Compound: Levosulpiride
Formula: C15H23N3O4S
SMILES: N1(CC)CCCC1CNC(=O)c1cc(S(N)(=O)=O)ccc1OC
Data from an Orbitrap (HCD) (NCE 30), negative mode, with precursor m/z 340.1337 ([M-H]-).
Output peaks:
156.0125:100 79.9809:26 340.1339:12 186.0230:11 127.0509:4 275.0605:3
